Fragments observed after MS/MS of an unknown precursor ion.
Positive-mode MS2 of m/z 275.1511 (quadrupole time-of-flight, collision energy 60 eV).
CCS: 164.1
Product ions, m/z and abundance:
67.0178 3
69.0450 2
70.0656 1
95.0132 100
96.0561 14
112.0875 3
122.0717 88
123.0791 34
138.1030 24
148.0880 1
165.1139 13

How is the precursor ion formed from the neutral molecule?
[M+H]+
MolecularFormula:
C14H18N4O2
Q: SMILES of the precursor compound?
CC(C)c1nnc2n1CCN(C(=O)c1ccoc1)C2C
